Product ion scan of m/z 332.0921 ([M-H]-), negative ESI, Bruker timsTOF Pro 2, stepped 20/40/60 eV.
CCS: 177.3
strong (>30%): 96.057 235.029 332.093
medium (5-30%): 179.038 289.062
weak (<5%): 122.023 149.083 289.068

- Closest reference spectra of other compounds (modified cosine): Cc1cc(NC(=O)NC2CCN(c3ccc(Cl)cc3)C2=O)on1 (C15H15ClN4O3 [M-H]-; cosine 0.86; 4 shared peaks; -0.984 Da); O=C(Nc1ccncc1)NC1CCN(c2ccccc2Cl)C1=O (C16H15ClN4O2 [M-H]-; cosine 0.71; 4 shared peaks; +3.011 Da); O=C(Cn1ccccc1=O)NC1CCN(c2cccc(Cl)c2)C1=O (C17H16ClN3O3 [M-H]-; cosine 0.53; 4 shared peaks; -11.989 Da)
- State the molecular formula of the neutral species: C15H16ClN5O2
- how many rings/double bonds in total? 10
- Structure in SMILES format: c1ccc(N2CCC(NC(=O)Cc3cnnn3C)C2=O)c(Cl)c1
- Compound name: N-[1-(2-chlorophenyl)-2-oxopyrrolidin-3-yl]-2-(1-methyl-1H-1,2,3-triazol-5-yl)acetamide
